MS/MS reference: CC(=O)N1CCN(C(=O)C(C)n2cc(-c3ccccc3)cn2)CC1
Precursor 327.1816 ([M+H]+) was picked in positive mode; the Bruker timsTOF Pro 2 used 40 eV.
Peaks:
major: 171.0924 [C11H11N2+]. moderate: 144.0813; 113.1079 [C6H13N2+]; 141.1027 [C7H13N2O+]. minor: 85.0767 [C4H9N2+]; 129.1026 [C6H13N2O+]; 155.1182 [C8H15N2O+]; 285.1717 [C16H21N4O+]; 112.0763 [C6H10NO+]; 87.0925 [C4H11N2+]; 127.0878 [C6H11N2O+]; 118.0653.
Ion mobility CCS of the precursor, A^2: 175.4
